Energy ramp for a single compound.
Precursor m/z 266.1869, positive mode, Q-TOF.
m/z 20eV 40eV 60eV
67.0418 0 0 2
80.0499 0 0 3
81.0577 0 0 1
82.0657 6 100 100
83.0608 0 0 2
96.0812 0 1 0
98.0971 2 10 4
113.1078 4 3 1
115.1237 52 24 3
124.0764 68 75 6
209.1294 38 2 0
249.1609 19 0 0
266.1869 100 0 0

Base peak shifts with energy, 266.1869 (C14H24N3O2+) first, then 82.0657 (C5H8N+) at the top of the ramp.
- Which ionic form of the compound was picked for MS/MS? [M+H]+
- Elemental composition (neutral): C14H23N3O2
- Elucidated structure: Cc1noc(C)c1C(C)C(=O)N1CC(C)NC(C)C1
